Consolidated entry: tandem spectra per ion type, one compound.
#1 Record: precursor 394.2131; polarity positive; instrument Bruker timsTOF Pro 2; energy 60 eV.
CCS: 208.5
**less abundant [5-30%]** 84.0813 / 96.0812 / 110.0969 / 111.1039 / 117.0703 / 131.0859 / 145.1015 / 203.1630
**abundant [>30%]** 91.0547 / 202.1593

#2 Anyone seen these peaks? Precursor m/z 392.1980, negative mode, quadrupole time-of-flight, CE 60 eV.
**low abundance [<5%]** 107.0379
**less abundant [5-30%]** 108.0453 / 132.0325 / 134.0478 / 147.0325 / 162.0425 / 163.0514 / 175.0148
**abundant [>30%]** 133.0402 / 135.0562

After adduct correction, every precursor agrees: 393.2058 from 394.2131 as [M+H]+, 393.2053 from 392.1980 as [M-H]-.
Formula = C23H27N3O3
Fragments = from the [M-H]- precursor, 163.0514 C8H7N2O2-, 135.0562 C7H7N2O-, 133.0402 C7H5N2O-, 132.0325 C7H4N2O-, 108.0453 C6H6NO-
Smiles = c1cccc(CC2CCN(C(C)C(=O)Nc3cccc4c3OCC(=O)N4)CC2)c1
